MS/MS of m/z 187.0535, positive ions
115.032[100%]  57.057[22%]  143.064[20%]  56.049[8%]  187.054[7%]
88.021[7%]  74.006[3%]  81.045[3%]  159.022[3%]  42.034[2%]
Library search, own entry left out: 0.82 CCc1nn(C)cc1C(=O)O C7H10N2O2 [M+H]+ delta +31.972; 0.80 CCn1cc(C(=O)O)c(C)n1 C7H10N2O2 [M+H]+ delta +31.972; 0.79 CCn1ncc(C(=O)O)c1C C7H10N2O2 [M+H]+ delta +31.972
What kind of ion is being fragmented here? [M+H]+
Formula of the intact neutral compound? C7H10N2O2S
Major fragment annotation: 143.064 C6H11N2S+, 115.032 C4H7N2S+
Chemical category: Organoheterocyclic compounds > Azoles > Imidazoles
Can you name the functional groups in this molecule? imidazole
Name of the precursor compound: Carbimazole
Any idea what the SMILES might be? CCOC(=O)n1ccn(C)c1=S
Which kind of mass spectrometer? Orbitrap ID-X, MSn scans merged into one pseudo-MS2
Energy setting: merged NCE 20/30/40/60
